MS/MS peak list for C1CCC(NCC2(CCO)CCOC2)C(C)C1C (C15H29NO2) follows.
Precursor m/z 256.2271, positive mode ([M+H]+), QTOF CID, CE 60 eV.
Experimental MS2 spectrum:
masses = [67.0553, 69.0341, 69.0702, 77.0389, 79.0548, 81.0698, 83.0511, 91.0548, 93.0699];
heights = [6, 7, 100, 88, 88, 66, 8, 44, 13];
ion = ["C5H7+", "C4H5O+", "C5H9+", "C6H5+", "C6H7+", "C6H9+", "C5H7O+", "C7H7+", "C7H9+"]
